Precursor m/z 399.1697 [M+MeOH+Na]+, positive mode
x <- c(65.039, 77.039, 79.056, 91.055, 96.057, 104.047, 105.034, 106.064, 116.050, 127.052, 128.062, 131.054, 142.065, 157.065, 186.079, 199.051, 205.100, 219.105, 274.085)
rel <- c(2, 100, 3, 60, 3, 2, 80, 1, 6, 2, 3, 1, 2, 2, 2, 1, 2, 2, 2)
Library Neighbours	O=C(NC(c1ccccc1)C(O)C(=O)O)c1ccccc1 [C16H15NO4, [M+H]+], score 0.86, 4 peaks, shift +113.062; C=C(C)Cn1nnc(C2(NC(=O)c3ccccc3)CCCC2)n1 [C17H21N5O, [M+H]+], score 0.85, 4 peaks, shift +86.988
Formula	C22H20N2O2
Fragments	116.050 C8H6N+; 105.034 C7H5O+; 91.055 C7H7+; 77.039 C6H5+
Smiles	O=C(NC(Cc1ccccc1)C(=O)Nc1ccccc1)c1ccccc1
Instrument	Bruker timsTOF Pro 2
Collision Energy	60 eV
Ccs	189.4
